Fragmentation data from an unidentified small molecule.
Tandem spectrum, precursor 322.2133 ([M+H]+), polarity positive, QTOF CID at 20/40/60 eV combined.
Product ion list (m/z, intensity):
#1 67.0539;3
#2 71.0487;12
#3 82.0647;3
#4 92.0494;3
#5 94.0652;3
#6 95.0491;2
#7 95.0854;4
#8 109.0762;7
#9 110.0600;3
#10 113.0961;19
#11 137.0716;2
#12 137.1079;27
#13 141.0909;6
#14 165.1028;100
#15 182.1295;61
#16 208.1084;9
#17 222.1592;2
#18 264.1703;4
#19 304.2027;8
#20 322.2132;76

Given [M+H]+, one obtains M = 322.2133 - 1.0073 = 321.2060 Da.
Note: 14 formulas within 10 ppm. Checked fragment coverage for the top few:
C10H27N9OS +0.3 ppm, 57%
C17H27N3O3 +2.4 ppm, 98%
C11H28N7O2P +5.6 ppm, 58%
C10H24FN9O2 +7.2 ppm, 55%
C12H25F2N7O -8.8 ppm, 50%
Top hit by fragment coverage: C17H27N3O3 [+2.4 ppm, RDBE 6]
MS2 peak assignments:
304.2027 C17H26N3O2+, loss of water (H2O)
208.1084 C10H14N3O2+, loss of C7H14O
182.1295 C9H16N3O+, loss of C8H12O2
165.1028 C9H13N2O+, loss of C8H15NO2
137.1079 C8H13N2+, loss of C9H15NO3
113.0961 C7H13O+, loss of C10H15N3O2
71.0487 C4H7O+, loss of C13H21N3O2
Assign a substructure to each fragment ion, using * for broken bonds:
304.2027 *CCCC(C(=O)NCc1c(CC)c(CC)n[nH]c1=O)C(*)CC
208.1084 *C(=O)NCc1c(CC)c(CC)n[nH]c1=O
182.1295 *NCc1c(CC)c(CC)n[nH]c1=O
165.1028 *Cc1c(CC)c(CC)n[nH]c1=O
Result: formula C17H27N3O3, SMILES CCc1n[nH]c(=O)c(CNC(=O)C2CCCOC2CC)c1CC
